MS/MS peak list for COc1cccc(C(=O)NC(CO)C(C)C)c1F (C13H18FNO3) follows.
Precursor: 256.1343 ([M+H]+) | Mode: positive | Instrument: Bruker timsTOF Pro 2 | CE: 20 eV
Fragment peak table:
153.0351   100% C8H6FO2+; 256.1348   14% C13H19FNO3+; 170.0617   11% C8H9FNO2+; 86.0962   6% C5H12N+; 238.1232   6% C13H17FNO2+; 171.0448   2%
CCS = 155.5
